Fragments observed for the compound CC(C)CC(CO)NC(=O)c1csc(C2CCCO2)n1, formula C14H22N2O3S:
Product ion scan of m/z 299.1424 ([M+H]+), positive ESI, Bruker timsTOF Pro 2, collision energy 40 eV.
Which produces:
- high (over 30%): 182.0277; 71.0492
- mid (5 to 30%): 184.0249; 181.0436; 163.0329
- low (up to 5%): 111.9856; 83.0857
CCS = 172.0
